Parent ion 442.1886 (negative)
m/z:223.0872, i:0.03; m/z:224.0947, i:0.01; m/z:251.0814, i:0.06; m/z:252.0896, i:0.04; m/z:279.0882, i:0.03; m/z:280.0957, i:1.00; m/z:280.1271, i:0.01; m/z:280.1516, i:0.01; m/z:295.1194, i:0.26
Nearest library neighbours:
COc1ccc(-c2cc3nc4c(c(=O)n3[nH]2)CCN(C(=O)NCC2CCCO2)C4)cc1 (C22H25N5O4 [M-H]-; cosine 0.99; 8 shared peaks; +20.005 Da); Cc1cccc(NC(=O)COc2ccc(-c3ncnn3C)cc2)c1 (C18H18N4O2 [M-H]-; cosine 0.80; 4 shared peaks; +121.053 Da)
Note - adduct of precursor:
[M-H]-
Formulas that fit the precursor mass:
C25H25N5O3 (+0.3 ppm), C19H39Cl2N3S2 (-0.8 ppm), C14H27F2N7O7 (+4.2 ppm); 70 CHNOPSFCl formulas within 5 ppm
What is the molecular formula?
C25H25N5O3
From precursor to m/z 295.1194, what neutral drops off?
C9H9NO
Compute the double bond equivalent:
16
Proposed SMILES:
COc1ccc(-c2cc3nc4c(c(=O)n3[nH]2)CCN(C(=O)Nc2ccc(C)cc2C)C4)cc1
Instrument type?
Orbitrap ID-X
CE:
60% (normalized)
